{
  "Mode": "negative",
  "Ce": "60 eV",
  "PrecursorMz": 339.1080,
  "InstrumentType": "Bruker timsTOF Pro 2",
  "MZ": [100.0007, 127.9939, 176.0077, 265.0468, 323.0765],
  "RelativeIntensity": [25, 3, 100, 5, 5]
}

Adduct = [M-H]-
Neutral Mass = 340.1147
Formula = C15H15F3N4O2
Fragments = 323.0765 C14H10F3N4O2-, 176.0077 C5HF3N3O-
Groups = amide, benzene ring, pyrazole, trifluoromethyl
Smiles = CC(=O)NCc1ccc(C(=O)Nc2cc(C(F)(F)F)n(C)n2)cc1
